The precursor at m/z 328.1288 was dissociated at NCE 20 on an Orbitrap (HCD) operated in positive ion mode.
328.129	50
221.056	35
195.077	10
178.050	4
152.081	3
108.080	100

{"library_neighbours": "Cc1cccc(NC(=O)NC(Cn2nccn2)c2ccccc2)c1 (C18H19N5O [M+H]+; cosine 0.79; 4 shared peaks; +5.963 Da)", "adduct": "[M+H]+", "candidate_formulas": "C9H18F5N3O4 (-0.7 ppm), C17H17N3O4 (-1.2 ppm), C17H20ClF2NO (+4.2 ppm); 26 CHNOPSFCl formulas within 5 ppm", "formula": "C17H17N3O4", "precursor_ion": "C17H18N3O4+", "rdbe": "11", "groups": "carboxylic acid, urea, benzene ring", "smiles": "Cc1ccc(NC(=O)NN=Cc2ccc(OCC(=O)O)cc2)cc1"}
